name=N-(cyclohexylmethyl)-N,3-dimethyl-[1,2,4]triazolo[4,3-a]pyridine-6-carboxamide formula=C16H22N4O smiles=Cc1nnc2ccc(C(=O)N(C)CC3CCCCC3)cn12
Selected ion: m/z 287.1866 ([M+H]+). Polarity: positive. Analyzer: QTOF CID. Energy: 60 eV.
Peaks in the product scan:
Dominant: 92.037 93.045 95.061 105.045 107.061 120.032 122.072 132.056 [C7H6N3+] 133.064 134.072 [C7H8N3+] 162.067 [C8H8N3O+]
Intermediate: 110.072
CCS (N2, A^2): 175.2
